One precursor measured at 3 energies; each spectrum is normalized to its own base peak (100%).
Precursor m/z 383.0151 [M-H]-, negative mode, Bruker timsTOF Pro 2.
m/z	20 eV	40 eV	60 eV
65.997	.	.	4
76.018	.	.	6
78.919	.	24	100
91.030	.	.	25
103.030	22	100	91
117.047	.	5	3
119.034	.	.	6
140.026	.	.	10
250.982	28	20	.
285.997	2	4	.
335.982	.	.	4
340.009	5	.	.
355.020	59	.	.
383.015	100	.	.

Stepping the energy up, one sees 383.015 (C17H12BrN4O2-) lose its lead to 78.919 (Br-).
Question: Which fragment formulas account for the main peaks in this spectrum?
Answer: 355.020 C16H12BrN4O-; 250.982 C10H8BrN2O-; 103.030 C6H3N2-; 91.030 C5H3N2-; 78.919 Br-
Question: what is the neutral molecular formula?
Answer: C17H13BrN4O2
Question: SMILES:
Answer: c1cc(C2C(=O)NCCN2C(=O)c2ccc(C#N)cn2)ccc1Br
